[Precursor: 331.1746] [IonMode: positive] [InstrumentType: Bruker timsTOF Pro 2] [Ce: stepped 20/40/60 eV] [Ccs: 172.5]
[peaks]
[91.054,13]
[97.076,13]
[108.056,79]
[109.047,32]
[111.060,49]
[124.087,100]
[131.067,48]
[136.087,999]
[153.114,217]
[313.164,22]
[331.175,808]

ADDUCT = [M+H]+
FORMULA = C15H21F3N4O
SMILES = O=C(NCCc1nnc2n1CCC2)C1CCCCC1C(F)(F)F
